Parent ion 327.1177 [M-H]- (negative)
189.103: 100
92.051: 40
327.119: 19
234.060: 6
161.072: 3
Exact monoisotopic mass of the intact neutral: 328.1245
Which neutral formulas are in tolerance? C16H14F2N6 (+0.5 ppm), C18H20N2O2S (+1.3 ppm), C9H19F2N6O3P (+7.8 ppm), C15H24N2O2S2 (-9.0 ppm); 60 CHNOPSFCl formulas within 10 ppm
Predicted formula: C18H20N2O2S
Ion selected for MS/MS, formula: C18H19N2O2S-
Compound: N-phenyl-1-[3-(thiophen-2-yl)propanoyl]pyrrolidine-2-carboxamide
What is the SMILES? O=C(Nc1ccccc1)C1CCCN1C(=O)CCc1cccs1
Instrument: Bruker timsTOF Pro 2
Collision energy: stepped 20/40/60 eV
CCS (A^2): 179.7
